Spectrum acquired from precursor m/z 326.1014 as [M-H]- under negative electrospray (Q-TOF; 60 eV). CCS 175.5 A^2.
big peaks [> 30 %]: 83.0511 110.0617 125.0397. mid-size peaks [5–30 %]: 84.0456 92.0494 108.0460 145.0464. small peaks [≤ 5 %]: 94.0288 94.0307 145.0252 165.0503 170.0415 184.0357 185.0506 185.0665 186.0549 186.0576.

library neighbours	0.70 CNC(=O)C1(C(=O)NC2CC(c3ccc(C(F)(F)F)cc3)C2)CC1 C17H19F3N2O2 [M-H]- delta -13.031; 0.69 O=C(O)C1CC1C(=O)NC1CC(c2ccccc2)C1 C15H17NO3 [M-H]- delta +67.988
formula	C16H16F3NO3
smiles	O=C(O)C1(C(=O)N2CCC(c3cccc(C(F)(F)F)c3)C2)CC1
